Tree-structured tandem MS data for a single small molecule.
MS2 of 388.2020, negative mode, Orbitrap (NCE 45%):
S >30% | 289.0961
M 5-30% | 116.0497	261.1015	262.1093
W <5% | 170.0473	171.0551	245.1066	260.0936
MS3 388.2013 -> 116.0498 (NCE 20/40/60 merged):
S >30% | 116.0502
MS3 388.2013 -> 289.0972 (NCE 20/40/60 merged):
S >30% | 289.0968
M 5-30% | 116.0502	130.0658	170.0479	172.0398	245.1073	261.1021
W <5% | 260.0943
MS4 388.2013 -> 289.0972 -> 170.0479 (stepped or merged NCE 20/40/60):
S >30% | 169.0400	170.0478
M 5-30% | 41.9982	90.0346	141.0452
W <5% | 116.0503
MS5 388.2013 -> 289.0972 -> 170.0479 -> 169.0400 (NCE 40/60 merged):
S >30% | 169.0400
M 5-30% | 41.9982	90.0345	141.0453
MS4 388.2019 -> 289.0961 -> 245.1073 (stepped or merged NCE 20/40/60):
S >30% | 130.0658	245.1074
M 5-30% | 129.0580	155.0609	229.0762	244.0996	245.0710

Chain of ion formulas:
C24H26N3O2- -(C16H20N2O2)-> C8H6N-
C24H26N3O2- -(C6H13N)-> C18H13N2O2- -(C8H7O)-> C10H6N2O- -(H)-> C10H5N2O-
C24H26N3O2- -(C6H13N)-> C18H13N2O2- -(CO2)-> C17H13N2-
Question: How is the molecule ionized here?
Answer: [M-H]-
Question: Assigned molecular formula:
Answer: C24H27N3O2
Question: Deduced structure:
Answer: Cc1cccc(C(=O)Nc2c(C(=O)N3CCC(C)CC3)[nH]c3ccc(C)cc23)c1
